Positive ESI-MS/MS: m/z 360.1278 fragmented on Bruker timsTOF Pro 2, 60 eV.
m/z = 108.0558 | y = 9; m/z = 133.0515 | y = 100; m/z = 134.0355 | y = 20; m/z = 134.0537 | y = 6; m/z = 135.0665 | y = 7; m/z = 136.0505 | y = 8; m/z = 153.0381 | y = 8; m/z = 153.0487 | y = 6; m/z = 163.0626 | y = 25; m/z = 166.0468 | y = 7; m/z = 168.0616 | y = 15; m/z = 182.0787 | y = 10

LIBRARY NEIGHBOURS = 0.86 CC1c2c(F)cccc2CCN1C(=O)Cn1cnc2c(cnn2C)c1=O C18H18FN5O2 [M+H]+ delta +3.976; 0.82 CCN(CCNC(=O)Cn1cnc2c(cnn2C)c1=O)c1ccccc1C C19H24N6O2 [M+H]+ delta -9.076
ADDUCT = [M+H]+
FORMULA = C17H15F2N5O2
FRAGMENTS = 182.0787 C10H10F2N+; 168.0616 C9H8F2N+; 166.0468 C9H6F2N+; 153.0381 C8H5F2N+; 135.0665 C6H7N4+
SMILES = Cn1ncc2c(=O)n(CC(=O)N3CCc4c(F)ccc(F)c4C3)cnc21
